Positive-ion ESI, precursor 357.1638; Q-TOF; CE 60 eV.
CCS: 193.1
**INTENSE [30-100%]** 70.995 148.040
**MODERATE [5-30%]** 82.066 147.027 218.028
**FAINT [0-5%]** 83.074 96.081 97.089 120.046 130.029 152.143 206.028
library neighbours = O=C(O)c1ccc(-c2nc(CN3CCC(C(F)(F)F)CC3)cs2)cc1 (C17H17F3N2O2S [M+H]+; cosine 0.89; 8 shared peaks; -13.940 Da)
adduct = [M+H]+
candidate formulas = C20H24N2O2S (+1.9 ppm), C12H21ClN10O (-6.5 ppm), C14H24ClF3N4O (-7.2 ppm), C13H29N2O5PS (+8.5 ppm), C9H22ClFN10O2 (-9.7 ppm); 73 CHNOPSFCl formulas within 10 ppm
formula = C20H24N2O2S
fragments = 218.028 C11H8NO2S+, 206.028 C10H8NO2S+, 82.066 C5H8N+
groups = carboxylic acid, tertiary amine, benzene ring, piperidine, thiazole
smiles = CC=CCC1CCCN(Cc2csc(-c3ccc(C(=O)O)cc3)n2)C1
name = 4-(4-{[3-(but-2-en-1-yl)piperidin-1-yl]methyl}-1,3-thiazol-2-yl)benzoic acid
